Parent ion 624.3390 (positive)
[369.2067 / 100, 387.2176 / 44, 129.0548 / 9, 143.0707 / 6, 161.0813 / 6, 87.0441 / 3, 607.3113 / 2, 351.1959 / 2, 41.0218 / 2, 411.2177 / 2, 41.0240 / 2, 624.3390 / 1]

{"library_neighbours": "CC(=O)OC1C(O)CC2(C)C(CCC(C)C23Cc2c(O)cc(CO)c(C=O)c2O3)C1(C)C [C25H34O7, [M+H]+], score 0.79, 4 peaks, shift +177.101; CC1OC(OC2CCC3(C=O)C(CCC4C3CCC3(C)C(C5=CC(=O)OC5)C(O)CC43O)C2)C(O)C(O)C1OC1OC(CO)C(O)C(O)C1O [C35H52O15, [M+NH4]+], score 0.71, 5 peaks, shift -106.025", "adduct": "[M+NH4]+", "candidate_formulas": "C29H46F4N4OS2 (+0.4 ppm), C32H46O11 (+1.9 ppm), C32H45F3N4S2 (+2.3 ppm), C30H52Cl2N2O4S (+4.4 ppm), C20H48FN10O4PS2 (+4.7 ppm); 228 CHNOPSFCl formulas within 5 ppm", "formula": "C32H46O11", "class": "Steroids and steroid derivatives / Steroidal glycosides", "smiles": "CC12CCC3C4(C)CCC(OC5OC(C)C(O)C(OC)C5O)C=C4C(OC(C)=O)CC3(O)C1(O)CCC2C1=CC(=O)OC1", "instrument": "Orbitrap ID-X", "collision_energy": "15% (normalized)"}
